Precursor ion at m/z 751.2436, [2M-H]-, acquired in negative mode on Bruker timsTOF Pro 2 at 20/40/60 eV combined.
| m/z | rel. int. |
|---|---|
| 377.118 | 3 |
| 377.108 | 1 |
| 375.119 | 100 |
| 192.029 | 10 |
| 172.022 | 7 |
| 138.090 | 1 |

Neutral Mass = 376.1257
Formula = C19H21FN2O3S
Precursor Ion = C38H41F2N4O6S2-
Groups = carboxylic acid, amide, benzene ring, piperidine, thiazole, aryl fluoride
Smiles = O=C(O)CCC1CCCCN1C(=O)c1csc(Cc2ccccc2F)n1
Name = 3-(1-{2-[(2-fluorophenyl)methyl]-1,3-thiazole-4-carbonyl}piperidin-2-yl)propanoic acid
